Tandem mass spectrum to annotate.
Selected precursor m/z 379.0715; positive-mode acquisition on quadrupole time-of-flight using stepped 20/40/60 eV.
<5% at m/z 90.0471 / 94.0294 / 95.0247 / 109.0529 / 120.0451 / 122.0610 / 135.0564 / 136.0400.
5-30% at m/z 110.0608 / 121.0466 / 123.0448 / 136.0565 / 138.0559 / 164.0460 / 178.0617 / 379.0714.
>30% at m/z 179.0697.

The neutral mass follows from [M+H]+ as 379.0715 - 1.0073 = 378.0642 Da.
Elemental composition C15H14N4O6S (+2.2 ppm, RDBE 11), picked from 182 formulas within 10 ppm.
Peak-by-peak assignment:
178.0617 C8H8N3O2+, loss of C7H7NO4S
164.0460 C7H6N3O2+, loss of C8H9NO4S
138.0559 C7H8NO2+, loss of C8H7N3O4S
135.0564 C7H7N2O+, loss of C8H8N2O5S
120.0451 C7H6NO+, loss of C8H9N3O5S
110.0608 C6H8NO+, loss of C9H7N3O5S
90.0471 C7H6+, loss of C8H9N4O6S
Each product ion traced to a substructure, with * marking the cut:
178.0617 *Nc1nnc(-c2cc(C)oc2C)o1
138.0559 *c1ccc([N+](=O)[O-])cc1C
120.0451 *c1ccc([N+](*)=O)cc1C
90.0471 *c1ccc(*)c(C)c1
This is N-[5-(2,5-dimethylfuran-3-yl)-1,3,4-oxadiazol-2-yl]-2-methyl-4-nitrobenzene-1-sulfonamide (C15H14N4O6S): O=[N+]([O-])c1ccc(S(=O)(=O)Nc2nnc(-c3cc(C)oc3C)o2)c(C)c1
